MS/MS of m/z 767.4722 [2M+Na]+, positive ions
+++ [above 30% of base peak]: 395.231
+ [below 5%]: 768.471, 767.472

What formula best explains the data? C22H32N2O3
State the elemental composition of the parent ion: C44H64N4NaO6+
Instrument: Bruker timsTOF Pro 2
Collision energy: 20 eV
Collision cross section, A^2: 274.3
